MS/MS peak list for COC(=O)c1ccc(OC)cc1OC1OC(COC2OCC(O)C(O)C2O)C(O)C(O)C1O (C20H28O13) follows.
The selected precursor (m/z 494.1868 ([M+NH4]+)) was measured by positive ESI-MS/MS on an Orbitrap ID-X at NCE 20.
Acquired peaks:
183.0654 100 C9H11O4+
115.0388 11 C5H7O3+
73.0281 6 C3H5O2+
97.0282 4 C5H5O2+
145.0496 4 C6H9O4+
133.0495 4 C5H9O4+
403.1407 3
127.0388 2 C6H7O3+
85.0282 2 C4H5O2+
